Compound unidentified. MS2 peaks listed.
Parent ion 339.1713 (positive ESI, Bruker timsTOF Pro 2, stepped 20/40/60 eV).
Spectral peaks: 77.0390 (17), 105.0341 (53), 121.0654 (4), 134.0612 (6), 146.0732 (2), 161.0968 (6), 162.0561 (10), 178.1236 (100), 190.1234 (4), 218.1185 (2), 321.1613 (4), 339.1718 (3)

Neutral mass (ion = [M+H]+): 339.1713 - 1.0073 = 338.1640 Da.
Formula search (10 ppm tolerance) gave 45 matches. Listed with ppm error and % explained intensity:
C17H23FN2O4 -0.5 ppm, 98%
C13H22N8OS +0.9 ppm, 100%
C20H22N2O3 +2.9 ppm, 100%
C15H23ClN6O +5.4 ppm, 100%
C14H23N6O2P +6.0 ppm, 100%
Parsimony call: C20H22N2O3 (+2.9 ppm, RDBE 11) beats C13H22N8OS, which covers the fragments equally but needs more heteroatom kinds.
Fragment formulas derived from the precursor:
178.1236 C11H16NO+, loss of C9H7NO2
162.0561 C9H8NO2+, loss of C11H15NO
161.0968 C11H13O+, loss of C9H10N2O2
134.0612 C8H8NO+, loss of C12H15NO2
121.0654 C8H9O+, loss of C12H14N2O2
105.0341 C7H5O+, loss of C13H18N2O2; benzoyl
77.0390 C6H5+, loss of C14H18N2O3; phenyl
Substructure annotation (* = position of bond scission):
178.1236 *N1CCC(c2ccc(OC)cc2)C1
162.0561 *C(=O)CNC(=O)c1ccccc1
161.0968 *CCC(C*)c1ccc(OC)cc1
134.0612 *CNC(=O)c1ccccc1
Here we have N-{2-[3-(4-methoxyphenyl)pyrrolidin-1-yl]-2-oxoethyl}benzamide, C20H22N2O3, whose SMILES is COc1ccc(C2CCN(C(=O)CNC(=O)c3ccccc3)C2)cc1.
